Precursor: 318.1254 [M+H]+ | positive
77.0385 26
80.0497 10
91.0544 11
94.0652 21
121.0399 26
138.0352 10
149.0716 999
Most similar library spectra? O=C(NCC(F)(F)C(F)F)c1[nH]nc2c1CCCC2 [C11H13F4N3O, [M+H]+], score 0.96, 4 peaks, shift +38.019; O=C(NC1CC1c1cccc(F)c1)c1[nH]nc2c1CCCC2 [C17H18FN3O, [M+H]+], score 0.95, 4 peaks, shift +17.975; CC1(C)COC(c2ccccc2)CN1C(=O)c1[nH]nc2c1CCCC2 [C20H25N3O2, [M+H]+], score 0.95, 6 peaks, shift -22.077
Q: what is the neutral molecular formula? C16H16FN3O3
Give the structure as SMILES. COC(=O)c1ccc(NC(=O)c2[nH]nc3c2CCCC3)cc1F
What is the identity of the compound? methyl 2-fluoro-4-(4,5,6,7-tetrahydro-2H-indazole-3-amido)benzoate
Instrument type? Bruker timsTOF Pro 2
Energy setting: stepped 20/40/60 eV
CCS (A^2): 177.6
